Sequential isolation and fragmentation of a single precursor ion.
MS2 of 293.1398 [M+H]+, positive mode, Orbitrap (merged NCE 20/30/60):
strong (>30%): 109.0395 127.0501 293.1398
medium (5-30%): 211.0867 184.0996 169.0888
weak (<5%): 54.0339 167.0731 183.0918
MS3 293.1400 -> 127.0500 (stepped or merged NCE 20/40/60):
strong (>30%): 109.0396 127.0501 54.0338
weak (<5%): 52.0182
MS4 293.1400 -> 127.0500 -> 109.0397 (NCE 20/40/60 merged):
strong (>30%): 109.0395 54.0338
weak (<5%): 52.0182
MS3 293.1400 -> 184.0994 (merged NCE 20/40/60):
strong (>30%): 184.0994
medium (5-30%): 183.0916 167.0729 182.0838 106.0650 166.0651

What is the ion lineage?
C17H17N4O+ -(C5H5N2O)-> C12H12N2+
1. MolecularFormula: C17H16N4O
2. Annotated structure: Cn1ccc(C(=O)Nc2ccc(Cc3ccncc3)cc2)n1
